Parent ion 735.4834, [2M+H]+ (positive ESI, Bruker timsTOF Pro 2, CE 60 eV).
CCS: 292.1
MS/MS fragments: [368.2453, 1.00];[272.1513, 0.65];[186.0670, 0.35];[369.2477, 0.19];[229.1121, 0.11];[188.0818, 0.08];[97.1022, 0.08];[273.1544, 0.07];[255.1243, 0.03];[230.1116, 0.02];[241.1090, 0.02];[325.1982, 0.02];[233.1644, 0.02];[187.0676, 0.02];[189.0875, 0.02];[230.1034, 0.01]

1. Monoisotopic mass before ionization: 367.2372
2. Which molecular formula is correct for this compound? C21H29N5O
3. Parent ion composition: C42H59N10O2+
4. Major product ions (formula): 368.2453 C21H30N5O+; 272.1513 C14H18N5O+; 188.0818 C10H10N3O+; 186.0670 C10H8N3O+; 97.1022 C7H13+
5. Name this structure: 1-[5-(1-methyl-1H-pyrazol-4-yl)pyridine-3-carbonyl]-4-(4-methylcyclohexyl)piperazine
6. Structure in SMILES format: CC1CCC(N2CCN(C(=O)c3cncc(-c4cnn(C)c4)c3)CC2)CC1
